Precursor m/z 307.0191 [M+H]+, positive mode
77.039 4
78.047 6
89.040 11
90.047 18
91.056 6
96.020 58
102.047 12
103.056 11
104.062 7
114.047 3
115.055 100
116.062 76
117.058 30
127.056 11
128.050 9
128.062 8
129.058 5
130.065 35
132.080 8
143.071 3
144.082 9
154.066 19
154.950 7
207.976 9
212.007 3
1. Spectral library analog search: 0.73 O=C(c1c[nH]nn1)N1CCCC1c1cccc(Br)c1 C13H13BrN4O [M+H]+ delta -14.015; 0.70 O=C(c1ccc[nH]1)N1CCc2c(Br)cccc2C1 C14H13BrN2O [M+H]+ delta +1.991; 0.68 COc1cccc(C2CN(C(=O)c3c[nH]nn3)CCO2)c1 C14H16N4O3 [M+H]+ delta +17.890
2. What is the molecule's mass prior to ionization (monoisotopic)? 306.0116
3. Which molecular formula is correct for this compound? C12H11BrN4O
4. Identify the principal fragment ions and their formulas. 207.976 C9H7BrN+; 144.082 C10H10N+; 132.080 C9H10N+; 130.065 C9H8N+; 128.050 C9H6N+; 116.062 C9H8+; 115.055 C9H7+; 96.020 C3H2N3O+
5. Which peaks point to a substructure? 77.039 = phenyl
6. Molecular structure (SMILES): O=C(NC1(c2cccc(Br)c2)CC1)c1c[nH]nn1
7. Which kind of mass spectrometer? Bruker timsTOF Pro 2
8. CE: 60 eV
9. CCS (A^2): 163.2
